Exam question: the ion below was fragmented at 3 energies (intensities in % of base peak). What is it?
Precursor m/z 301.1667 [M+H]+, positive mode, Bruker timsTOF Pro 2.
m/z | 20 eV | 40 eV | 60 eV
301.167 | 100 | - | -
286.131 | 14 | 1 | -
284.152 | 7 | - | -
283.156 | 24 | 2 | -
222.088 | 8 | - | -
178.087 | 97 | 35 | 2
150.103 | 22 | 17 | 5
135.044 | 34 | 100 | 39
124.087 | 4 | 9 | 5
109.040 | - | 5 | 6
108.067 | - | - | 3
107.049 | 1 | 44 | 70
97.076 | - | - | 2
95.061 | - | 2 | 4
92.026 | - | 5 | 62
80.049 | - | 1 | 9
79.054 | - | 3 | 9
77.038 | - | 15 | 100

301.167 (C16H21N4O2+) dominates at low energy and 77.038 (C6H5+) at high energy.
formula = C16H20N4O2
name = N-{2-[(3,6-dimethylpyrazin-2-yl)amino]ethyl}-3-methoxybenzamide
smiles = COc1cccc(C(=O)NCCNc2nc(C)cnc2C)c1
